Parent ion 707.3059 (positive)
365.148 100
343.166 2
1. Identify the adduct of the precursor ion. [2M+Na]+
2. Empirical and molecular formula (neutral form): C19H22N2O4
3. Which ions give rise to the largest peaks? 365.148 C19H22N2NaO4+
4. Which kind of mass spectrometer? Bruker timsTOF Pro 2
5. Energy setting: 20 eV
6. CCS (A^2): 252.9
